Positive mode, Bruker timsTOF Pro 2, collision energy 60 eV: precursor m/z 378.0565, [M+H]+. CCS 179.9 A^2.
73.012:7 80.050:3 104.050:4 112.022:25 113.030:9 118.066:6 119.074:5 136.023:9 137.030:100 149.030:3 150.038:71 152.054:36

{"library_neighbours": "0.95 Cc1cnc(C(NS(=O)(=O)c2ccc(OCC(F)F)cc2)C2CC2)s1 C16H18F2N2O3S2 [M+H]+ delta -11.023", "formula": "C14H14F3N3O2S2", "groups": "sulfonamide; pyridine; thiazole; trifluoromethyl", "smiles": "S(=O)(=O)(NC(c1ncc(C)s1)C1CC1)c1ccc(C(F)(F)F)nc1", "name": "N-[cyclopropyl(5-methyl-1,3-thiazol-2-yl)methyl]-6-(trifluoromethyl)pyridine-3-sulfonamide"}
